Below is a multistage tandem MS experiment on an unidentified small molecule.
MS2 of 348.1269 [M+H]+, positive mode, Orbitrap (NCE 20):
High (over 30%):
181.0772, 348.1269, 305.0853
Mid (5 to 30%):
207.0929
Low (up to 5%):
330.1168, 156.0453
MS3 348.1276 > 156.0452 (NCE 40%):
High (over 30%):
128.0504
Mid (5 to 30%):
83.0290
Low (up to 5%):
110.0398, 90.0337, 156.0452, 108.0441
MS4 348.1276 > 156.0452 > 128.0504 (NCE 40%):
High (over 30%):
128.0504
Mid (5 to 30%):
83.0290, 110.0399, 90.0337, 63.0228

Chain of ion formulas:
C18H20ClFN3O+ -(C8H14ClFN2)-> C10H6NO+ -(CO)-> C9H6N+
Question: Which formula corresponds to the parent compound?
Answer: C18H19ClFN3O
Question: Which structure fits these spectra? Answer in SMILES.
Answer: Cc1cc(C(=O)N2CCN(c3cc(Cl)ccc3C)CC2)ncc1F
